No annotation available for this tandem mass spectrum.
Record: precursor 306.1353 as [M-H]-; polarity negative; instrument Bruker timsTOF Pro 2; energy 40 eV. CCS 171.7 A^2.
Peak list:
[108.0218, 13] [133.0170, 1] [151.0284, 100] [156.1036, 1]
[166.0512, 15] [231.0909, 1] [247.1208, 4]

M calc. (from [M-H]-): 306.1353 + 1.0073 = 307.1426 Da
Got 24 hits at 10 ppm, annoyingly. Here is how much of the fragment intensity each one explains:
C16H21NO5 +2.0 ppm, 100%
C10H22N5O4P +5.3 ppm, 100%
C9H18FN7O4 +7.0 ppm, 100%
C11H19F2N5O3 -9.8 ppm, 100%
Fragment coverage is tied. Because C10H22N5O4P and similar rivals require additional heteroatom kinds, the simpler C16H21NO5 is chosen (+2.0 ppm; RDBE 7).
Annotated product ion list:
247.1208 C14H17NO3-, loss of C2H3O2
166.0512 C8H8NO3-, loss of C8H12O2
151.0284 C7H5NO3-, loss of C9H15O2
108.0218 C6H4O2-, loss of C10H16NO3
Fragment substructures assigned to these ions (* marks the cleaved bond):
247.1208 *C1(NC(=O)c2cccc(OC)c2O)CCCCC1
166.0512 *NC(=O)c1cccc(OC)c1O
151.0284 *NC(=O)c1cccc(O*)c1O
108.0218 *Oc1cccc(*)c1O
Our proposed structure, c1ccc(C(=O)NC2(CC(=O)O)CCCCC2)c(O)c1OC, matches the formula C16H21NO5.
